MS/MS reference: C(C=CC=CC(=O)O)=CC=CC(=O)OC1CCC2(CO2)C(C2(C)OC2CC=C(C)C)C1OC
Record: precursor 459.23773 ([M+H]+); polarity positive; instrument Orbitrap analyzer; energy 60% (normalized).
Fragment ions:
55.05412 11 C4H7+
69.06968 28 C5H9+
79.05403 42 C6H7+
81.06972 17 C6H9+
91.05411 57 C7H7+
93.06992 10 C7H9+
95.04901 22 C6H7O+
103.05410 51 C8H7+
105.06979 48 C8H9+
107.08555 12 C8H11+
117.06977 12 C9H9+
119.08549 23 C9H11+
121.06485 23 C8H9O+
131.04910 100 C9H7O+
131.08557 15 C10H11+
145.10120 11 C11H13+
